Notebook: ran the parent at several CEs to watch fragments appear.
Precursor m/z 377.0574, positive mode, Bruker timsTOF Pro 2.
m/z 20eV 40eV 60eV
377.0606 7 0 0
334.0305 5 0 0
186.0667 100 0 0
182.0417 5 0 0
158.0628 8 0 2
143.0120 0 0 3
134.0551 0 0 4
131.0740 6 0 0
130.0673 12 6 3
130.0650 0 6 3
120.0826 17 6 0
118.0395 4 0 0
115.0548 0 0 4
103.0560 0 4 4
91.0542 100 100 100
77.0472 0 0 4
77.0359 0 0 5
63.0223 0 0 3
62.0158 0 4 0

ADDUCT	[M+H]+
FORMULA	C17H14Cl2N4O2
NAME	1-benzyl-N-(4,5-dichloro-2-methoxyphenyl)-1H-1,2,3-triazole-4-carboxamide
SMILES	Clc1cc(NC(=O)c2cn(Cc3ccccc3)nn2)c(OC)cc1Cl
